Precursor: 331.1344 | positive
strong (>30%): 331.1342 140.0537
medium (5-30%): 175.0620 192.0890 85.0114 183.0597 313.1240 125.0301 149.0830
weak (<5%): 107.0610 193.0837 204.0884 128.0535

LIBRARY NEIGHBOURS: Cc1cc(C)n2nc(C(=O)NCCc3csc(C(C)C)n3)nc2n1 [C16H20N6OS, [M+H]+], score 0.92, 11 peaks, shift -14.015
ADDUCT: [M+H]+
FORMULA: C15H18N6OS
FRAGMENTS: 313.1240 C15H17N6S+; 192.0890 C8H10N5O+; 183.0597 C8H11N2OS+; 175.0620 C8H7N4O+; 140.0537 C7H10NS+
SMILES: CCc1nc(CCNC(=O)c2nc3nc(C)cc(C)n3n2)cs1
INSTRUMENT: Bruker timsTOF Pro 2
COLLISION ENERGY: 20/40/60 eV combined
CCS: 179.9
